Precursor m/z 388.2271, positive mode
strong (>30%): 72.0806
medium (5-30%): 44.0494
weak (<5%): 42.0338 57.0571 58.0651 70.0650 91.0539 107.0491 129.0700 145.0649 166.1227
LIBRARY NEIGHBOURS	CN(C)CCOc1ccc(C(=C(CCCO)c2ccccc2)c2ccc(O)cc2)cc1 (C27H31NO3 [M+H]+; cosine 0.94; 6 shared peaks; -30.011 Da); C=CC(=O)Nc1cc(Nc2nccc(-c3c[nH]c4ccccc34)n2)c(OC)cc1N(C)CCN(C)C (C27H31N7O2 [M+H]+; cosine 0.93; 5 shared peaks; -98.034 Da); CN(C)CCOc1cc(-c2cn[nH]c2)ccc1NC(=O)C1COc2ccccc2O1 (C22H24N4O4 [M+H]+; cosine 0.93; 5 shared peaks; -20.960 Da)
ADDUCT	[M+H]+
FORMULA	C26H29NO2
PRECURSOR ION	C26H30NO2+
DIAGNOSTIC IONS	58.0651 = dimethyliminium
NP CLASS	Shikimates and Phenylpropanoids > Flavonoids > Chalcones
GROUPS	phenol; tertiary amine; benzene ring
SMILES	CCC(=C(c1ccc(O)cc1)c1ccc(OCCN(C)C)cc1)c1ccccc1
NAME	4-Hydroxytamoxifen
REPORTED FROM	Penicillium aurantiacobrunneum
INSTRUMENT	Orbitrap ID-X
COLLISION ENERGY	NCE 45%
